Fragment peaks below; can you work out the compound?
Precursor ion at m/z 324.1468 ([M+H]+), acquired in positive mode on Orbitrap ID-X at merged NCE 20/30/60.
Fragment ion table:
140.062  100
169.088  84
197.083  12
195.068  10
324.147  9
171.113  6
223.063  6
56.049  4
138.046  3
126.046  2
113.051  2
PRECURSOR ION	C14H19FN5O3+
FRAGMENTS	197.083 C8H10FN4O+, 195.068 C8H8FN4O+, 171.113 C8H15N2O2+, 169.088 C7H10FN4+, 140.062 C6H7FN3+
FORMULA	C14H18FN5O3
SMILES	O=C(NC1CCOCC1)N1CCN(c2ncc(F)cn2)C(=O)C1
